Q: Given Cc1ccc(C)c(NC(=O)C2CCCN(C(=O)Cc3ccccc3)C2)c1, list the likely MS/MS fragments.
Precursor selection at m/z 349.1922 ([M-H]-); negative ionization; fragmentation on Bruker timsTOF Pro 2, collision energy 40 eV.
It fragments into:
{"masses": [83.0507, 110.0611, 117.0346, 120.0823, 231.1503],
 "heights": [82, 52, 23, 654, 999]}
CCS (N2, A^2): 191.6
